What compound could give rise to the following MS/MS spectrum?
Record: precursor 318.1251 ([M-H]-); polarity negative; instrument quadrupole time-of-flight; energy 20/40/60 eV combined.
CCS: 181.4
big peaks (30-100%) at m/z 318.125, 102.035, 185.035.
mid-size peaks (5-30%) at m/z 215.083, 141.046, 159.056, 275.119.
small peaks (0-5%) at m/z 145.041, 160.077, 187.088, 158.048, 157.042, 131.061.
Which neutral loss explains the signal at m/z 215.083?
C7H5N
Which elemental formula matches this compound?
C19H17N3O2
Any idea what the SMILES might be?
N#Cc1ccc(C(=O)NCC(=O)NC2(c3ccccc3)CC2)cc1
